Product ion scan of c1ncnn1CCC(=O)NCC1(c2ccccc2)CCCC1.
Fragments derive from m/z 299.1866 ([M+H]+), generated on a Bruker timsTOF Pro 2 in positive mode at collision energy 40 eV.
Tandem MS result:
72.0445 <47%>
79.0540 <2%>
81.0701 <16%>
91.0547 <100%>
105.0699 <3%>
117.0707 <10%>
159.1170 <7%>
230.1540 <4%>
Ion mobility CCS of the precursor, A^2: 168.6
